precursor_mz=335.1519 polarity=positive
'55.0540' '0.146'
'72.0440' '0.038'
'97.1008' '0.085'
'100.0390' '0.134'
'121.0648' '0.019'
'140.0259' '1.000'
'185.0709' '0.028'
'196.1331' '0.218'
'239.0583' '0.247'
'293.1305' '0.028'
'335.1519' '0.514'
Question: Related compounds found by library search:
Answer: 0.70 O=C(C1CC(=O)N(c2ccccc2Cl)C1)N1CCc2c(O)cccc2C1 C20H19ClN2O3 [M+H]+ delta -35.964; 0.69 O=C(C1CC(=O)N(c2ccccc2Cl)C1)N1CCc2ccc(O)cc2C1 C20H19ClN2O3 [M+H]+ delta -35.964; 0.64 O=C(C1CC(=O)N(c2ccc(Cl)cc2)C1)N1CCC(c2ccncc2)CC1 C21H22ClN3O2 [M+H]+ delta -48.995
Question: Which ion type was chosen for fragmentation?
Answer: [M+H]+
Question: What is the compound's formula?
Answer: C18H23ClN2O2
Question: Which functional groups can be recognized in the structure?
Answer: amide, lactam, benzene ring, aryl chloride
Question: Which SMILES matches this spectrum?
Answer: CC1CCC(NC(=O)C2CC(=O)N(c3ccc(Cl)cc3)C2)CC1
Question: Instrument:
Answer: Orbitrap ID-X
Question: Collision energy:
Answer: merged NCE 20/30/60
